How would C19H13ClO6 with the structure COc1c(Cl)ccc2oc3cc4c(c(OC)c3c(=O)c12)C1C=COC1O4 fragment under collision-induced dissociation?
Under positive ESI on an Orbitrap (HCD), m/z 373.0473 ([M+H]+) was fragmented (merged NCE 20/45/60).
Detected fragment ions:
| m/z | rel. int. | ion |
|---|---|---|
| 373.047 | 100 | C19H14ClO6+ |
| 283.016 | 23 | C16H8ClO3+ |
| 312.019 | 22 | C17H9ClO4+ |
| 329.021 | 21 | C17H10ClO5+ |
| 301.027 | 14 | C16H10ClO4+ |
| 287.011 | 10 | C15H8ClO4+ |
| 315.006 | 9 | C16H8ClO5+ |
| 330.029 | 8 | C17H11ClO5+ |
| 256.029 | 4 | C15H9ClO2+ |
| 273.031 | 3 | C15H10ClO3+ |
| 311.011 | 3 | C17H8ClO4+ |
| 358.024 | 3 | C18H11ClO6+ |
| 259.016 | 3 | C14H8ClO3+ |
| 340.014 | 3 | C18H9ClO5+ |
| 284.024 | 3 | C16H9ClO3+ |
